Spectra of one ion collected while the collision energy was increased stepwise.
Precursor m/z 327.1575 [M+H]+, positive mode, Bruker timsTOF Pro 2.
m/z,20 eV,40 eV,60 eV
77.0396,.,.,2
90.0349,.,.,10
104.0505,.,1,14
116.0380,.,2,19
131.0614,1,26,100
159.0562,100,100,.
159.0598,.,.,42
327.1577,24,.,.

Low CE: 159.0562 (C9H7N2O+) most intense. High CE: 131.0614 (C8H7N2+) most intense.
MS2 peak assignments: 159.0562 C9H7N2O+, 131.0614 C8H7N2+, 116.0380 C7H4N2+
State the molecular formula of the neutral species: C16H18N6O2
Translate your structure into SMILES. c1n[nH]c(C2CC(OC)CN2C(=O)c2ccc3c(c2)ncn3C)n1
State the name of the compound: 5-[(2S,4R)-4-methoxy-2-(1H-1,2,4-triazol-5-yl)pyrrolidine-1-carbonyl]-1-methyl-1H-1,3-benzodiazole
